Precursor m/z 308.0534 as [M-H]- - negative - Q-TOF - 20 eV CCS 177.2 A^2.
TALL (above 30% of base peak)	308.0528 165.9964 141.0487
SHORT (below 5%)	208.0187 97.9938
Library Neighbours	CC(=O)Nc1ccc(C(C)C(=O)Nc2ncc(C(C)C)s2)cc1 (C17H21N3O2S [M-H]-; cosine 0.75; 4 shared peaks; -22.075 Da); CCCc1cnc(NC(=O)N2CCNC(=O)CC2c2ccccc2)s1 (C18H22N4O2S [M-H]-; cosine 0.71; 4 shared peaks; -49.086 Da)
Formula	C13H15N3O2S2
Fragments	208.0187 C8H6N3O2S-; 165.9964 C7H4NO2S-; 141.0487 C6H9N2S-; 97.9938 C3H2N2S-
Smiles	CC(C)c1cnc(NC(=O)CNC(=O)c2ccsc2)s1
